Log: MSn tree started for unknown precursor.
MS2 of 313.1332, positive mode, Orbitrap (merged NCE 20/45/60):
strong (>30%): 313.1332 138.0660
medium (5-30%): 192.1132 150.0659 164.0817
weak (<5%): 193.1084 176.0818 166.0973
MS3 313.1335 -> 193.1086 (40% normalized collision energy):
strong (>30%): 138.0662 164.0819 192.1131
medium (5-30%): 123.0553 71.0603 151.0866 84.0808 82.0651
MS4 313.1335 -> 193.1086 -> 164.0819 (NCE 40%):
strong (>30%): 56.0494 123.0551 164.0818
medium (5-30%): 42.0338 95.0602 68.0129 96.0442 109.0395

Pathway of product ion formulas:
C13H21N4O3S+ -(C4H8O2S)-> C9H13N4O+ -(CH3N)-> C8H10N3O+
Q: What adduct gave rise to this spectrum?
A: [M+H]+
Q: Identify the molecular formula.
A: C13H20N4O3S
Q: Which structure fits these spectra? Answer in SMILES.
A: COc1cc(N2CCC(NS(=O)(=O)C3CC3)CC2)ncn1
